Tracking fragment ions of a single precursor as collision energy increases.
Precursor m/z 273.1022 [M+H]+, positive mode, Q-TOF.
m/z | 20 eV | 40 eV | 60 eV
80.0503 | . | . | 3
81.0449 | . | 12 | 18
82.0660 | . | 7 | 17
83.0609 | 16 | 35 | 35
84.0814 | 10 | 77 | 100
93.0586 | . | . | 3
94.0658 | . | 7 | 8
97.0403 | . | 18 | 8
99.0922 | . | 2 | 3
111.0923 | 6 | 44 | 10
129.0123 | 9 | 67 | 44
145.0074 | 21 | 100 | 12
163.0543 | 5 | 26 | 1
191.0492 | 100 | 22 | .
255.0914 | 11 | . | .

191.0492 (C6H11N2O3S+) rules the low-energy spectrum, and 84.0814 (C5H10N+) rules the high-energy one.
fragments	255.0914 C10H15N4O2S+, 191.0492 C6H11N2O3S+, 163.0543 C5H11N2O2S+, 145.0074 C4H5N2O2S+, 129.0123 C4H5N2OS+, 111.0923 C6H11N2+, 97.0403 C4H5N2O+, 84.0814 C5H10N+
formula	C10H16N4O3S
smiles	Cn1cc(S(=O)(=O)NC2CCCCNC2=O)cn1
